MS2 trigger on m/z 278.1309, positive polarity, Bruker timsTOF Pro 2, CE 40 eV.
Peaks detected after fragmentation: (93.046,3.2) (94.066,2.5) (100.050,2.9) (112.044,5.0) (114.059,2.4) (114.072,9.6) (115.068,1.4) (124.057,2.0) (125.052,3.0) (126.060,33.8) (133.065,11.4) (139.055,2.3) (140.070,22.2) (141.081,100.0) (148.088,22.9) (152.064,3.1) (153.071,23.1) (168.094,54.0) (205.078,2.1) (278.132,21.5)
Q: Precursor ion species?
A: [M+H]+
Q: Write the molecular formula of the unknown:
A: C14H16FN3O2
Q: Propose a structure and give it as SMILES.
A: CCc1ncnc(N2CCOC(c3ccco3)C2)c1F
